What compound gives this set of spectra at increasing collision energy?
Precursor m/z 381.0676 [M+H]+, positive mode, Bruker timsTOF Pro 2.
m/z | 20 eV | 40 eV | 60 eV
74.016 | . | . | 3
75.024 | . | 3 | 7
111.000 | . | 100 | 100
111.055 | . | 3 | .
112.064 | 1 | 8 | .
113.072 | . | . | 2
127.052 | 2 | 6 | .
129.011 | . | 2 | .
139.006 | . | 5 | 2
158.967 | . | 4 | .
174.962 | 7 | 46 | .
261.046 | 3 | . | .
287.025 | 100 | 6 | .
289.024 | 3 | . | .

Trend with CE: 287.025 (C11H12ClN2O3S+) dominant early, 111.000 (C6H4Cl+) dominant late.
Q: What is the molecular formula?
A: C17H17ClN2O4S
Q: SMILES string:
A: c1ccccc1OC(=O)N1CCN(S(=O)(=O)c2cccc(Cl)c2)CC1
